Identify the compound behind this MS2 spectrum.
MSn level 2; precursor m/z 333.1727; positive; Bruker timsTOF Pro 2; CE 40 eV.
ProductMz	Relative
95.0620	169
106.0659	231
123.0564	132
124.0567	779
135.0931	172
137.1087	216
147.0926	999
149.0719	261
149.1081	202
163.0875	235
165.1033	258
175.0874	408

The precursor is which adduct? [M+H]+
Q: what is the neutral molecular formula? C17H21FN4O2
Annotation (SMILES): CC(NC(=O)c1cn(C)nc1C1CCOCC1)c1cncc(F)c1
